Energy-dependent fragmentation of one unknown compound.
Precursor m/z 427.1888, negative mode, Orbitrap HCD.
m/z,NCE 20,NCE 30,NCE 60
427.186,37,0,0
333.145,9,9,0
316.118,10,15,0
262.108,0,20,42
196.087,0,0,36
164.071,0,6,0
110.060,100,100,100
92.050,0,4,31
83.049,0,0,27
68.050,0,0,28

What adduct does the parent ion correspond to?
[M-H]-
Assign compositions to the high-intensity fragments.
316.118 C18H14N5O-
Elemental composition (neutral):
C24H24N6O2
Write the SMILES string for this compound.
c1(C)ccc(CNC(=O)CCc2nnc3c4cc(-c5ccc(C)c(C)c5)nn4ccn23)o1
